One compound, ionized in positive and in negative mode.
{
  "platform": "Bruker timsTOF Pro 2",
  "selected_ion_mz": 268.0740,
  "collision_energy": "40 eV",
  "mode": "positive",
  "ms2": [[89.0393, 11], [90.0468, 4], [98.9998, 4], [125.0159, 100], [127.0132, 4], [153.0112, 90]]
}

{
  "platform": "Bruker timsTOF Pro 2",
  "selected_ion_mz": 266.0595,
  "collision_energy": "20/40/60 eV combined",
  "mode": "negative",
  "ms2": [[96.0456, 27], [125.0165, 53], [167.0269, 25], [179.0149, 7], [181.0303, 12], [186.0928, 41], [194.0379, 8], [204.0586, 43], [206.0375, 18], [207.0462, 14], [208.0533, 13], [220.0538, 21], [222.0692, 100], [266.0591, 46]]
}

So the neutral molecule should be 267.0667 from 268.0740 as [M+H]+; 267.0668 from 266.0595 as [M-H]-.
What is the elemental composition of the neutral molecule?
C13H14ClNO3
Major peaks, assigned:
from the [M-H]- precursor, 222.0692 C12H13ClNO-; 204.0586 C12H11ClN-; 186.0928 C12H12NO-; 125.0165 C7H6Cl-; 96.0456 C5H6NO-
Any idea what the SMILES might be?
C=CCN(CC(=O)O)C(=O)c1ccc(Cl)c(C)c1
